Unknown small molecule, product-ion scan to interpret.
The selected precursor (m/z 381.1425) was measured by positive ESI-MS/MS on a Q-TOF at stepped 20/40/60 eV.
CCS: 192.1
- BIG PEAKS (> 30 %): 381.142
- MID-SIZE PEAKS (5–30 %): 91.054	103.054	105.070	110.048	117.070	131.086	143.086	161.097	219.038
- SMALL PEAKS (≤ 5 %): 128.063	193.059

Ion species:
[M+H]+
Exact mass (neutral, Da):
380.1348
Which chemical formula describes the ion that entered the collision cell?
C19H20F3N2O3+
What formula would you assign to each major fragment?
161.097 C11H13O+; 131.086 C10H11+; 91.054 C7H7+
Propose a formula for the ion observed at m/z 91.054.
C7H7+
What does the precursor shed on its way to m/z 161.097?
C8H7F3N2O2
Which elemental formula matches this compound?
C19H19F3N2O3
Count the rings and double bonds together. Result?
10
Groups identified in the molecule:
amide, benzene ring, pyridine, trifluoromethyl
Structure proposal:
O=C(Nc1ccc(OCC(F)(F)F)nc1)C1(c2ccccc2)CCOCC1
What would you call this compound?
4-phenyl-N-[6-(2,2,2-trifluoroethoxy)pyridin-3-yl]oxane-4-carboxamide
